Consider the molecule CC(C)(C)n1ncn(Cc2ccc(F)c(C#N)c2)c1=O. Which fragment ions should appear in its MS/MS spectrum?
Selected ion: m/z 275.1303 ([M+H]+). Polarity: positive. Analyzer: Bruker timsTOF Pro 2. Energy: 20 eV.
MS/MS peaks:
98.0354 (12), 134.0403 (68), 199.0617 (10), 219.0679 (100)
CCS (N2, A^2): 230.7
